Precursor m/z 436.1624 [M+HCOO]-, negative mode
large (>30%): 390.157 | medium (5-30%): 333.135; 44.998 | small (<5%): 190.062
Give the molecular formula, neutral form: C21H21N5O3. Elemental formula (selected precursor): C22H22N5O5-. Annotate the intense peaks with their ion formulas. 390.157 C21H20N5O3-; 190.062 C9H8N3O2-. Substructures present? amide, benzene ring, pyridine, indole, pyrimidine. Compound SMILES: Cc1cc(C(=O)NCCc2c[nH]c3ccccc23)c2c(=O)n(C)c(=O)n(C)c2n1. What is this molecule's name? N-[2-(1H-INDOL-3-YL)ETHYL]-1,3,7-TRIMETHYL-2,4-DIOXO-1H,2H,3H,4H-PYRIDO[2,3-D]PYRIMIDINE-5-CARBOXAMIDE. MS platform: Orbitrap ID-X. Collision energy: 15% (normalized).
